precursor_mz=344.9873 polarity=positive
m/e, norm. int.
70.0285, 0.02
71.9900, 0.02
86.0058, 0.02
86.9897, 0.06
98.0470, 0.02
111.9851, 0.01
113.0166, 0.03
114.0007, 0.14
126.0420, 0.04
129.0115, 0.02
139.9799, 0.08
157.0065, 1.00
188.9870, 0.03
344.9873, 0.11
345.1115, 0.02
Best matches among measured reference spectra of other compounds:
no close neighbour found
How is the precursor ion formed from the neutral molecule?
[M+H]+
Formulas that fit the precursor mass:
C9H5FN6O4S2 (+0.7 ppm), C10H9N4O4PS2 (-0.8 ppm), C12H7ClF5O2P (+2.3 ppm), C10H4ClF2N6O2P (+3.0 ppm), C13H10Cl2N2O3S (+3.2 ppm); 65 CHNOPSFCl formulas within 5 ppm
So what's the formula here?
C13H10Cl2N2O3S
Structural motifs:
ketone, thioether, benzene ring, pyrimidine, aryl chloride
Write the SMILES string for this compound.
[nH]1c(CSCC(=O)c2ccc(Cl)cc2Cl)cc(=O)[nH]c1=O
Instrument:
Orbitrap ID-X
Collision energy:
NCE 20/30/60 merged
